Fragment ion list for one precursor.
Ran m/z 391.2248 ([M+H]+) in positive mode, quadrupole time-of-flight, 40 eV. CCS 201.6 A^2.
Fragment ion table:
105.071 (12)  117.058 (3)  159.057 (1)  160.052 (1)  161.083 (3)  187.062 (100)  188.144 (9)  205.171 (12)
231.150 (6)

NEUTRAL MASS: 390.2168
PRECURSOR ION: C22H27N6O+
FRAGMENTS: 205.171 C13H21N2+, 187.062 C9H7N4O+, 105.071 C8H9+
FORMULA: C22H26N6O
RDBE: 13
GROUPS: tertiary amine; urea; benzene ring; pyridine; pyrrolidine; pyrazole
SMILES: O=C(NCC1CCN(CCc2ccccc2)C1)Nc1ccc(-n2cccn2)nc1
